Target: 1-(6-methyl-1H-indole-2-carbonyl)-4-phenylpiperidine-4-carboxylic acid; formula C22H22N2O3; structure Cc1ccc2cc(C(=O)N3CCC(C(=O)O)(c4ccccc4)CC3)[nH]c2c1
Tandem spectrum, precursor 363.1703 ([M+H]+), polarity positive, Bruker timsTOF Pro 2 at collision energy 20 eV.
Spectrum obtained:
strong (>30%): 158.060 160.112 232.097 363.171
medium (5-30%): 188.107 204.102 206.118 317.165
weak (<5%): 143.085 186.092
CCS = 191.9
